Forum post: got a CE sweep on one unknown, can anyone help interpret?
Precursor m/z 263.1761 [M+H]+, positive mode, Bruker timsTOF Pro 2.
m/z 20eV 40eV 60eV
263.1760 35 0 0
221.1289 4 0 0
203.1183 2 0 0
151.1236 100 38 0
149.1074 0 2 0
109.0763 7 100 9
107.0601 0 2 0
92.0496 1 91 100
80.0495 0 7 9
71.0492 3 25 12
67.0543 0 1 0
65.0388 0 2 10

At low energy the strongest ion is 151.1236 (C9H15N2+), but at high energy 92.0496 (C6H6N+) outgrows it.
fragments	151.1236 C9H15N2+, 109.0763 C6H9N2+, 92.0496 C6H6N+, 71.0492 C4H7O+
formula	C15H22N2O2
smiles	CC(C)N(Cc1ccccn1)C(=O)CC1CCCO1
